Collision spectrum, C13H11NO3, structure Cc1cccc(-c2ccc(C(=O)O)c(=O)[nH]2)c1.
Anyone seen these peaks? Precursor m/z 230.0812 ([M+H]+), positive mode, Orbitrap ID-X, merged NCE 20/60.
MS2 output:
strong (>30%): 230.0809 129.0697
medium (5-30%): 212.0706 156.0806 130.0775 128.0620 118.0650 115.0542
weak (<5%): 169.0522 145.0647 141.0698 141.0572 138.0185
